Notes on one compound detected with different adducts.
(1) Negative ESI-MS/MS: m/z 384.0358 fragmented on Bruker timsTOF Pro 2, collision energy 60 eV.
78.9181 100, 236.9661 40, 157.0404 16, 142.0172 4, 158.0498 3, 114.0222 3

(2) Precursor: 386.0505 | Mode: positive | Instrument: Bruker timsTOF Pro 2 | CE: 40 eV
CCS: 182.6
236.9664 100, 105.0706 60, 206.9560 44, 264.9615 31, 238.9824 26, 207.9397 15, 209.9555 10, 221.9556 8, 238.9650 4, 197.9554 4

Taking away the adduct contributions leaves 385.0431 from 384.0358 as [M-H]-, 385.0432 from 386.0505 as [M+H]+.
{"formula": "C18H16BrN3O2", "fragments": "from the [M-H]- precursor, 236.9661 C9H6BrN2O-, 158.0498 C9H6N2O-, 157.0404 C9H5N2O-, 142.0172 C8H2N2O-, 78.9181 Br-", "name": "2-(6-bromo-4-oxo-3,4-dihydroquinazolin-2-yl)-N-(2-phenylethyl)acetamide", "smiles": "O=C(Cc1nc2ccc(Br)cc2c(=O)[nH]1)NCCc1ccccc1"}
